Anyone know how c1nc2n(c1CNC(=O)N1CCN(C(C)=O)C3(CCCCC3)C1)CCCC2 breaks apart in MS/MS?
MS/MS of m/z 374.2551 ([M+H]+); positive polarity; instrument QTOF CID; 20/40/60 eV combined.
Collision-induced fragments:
strong (>30%): 135.093 178.099 374.256
medium (5-30%): 123.092
Ion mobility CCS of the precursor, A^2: 186.0
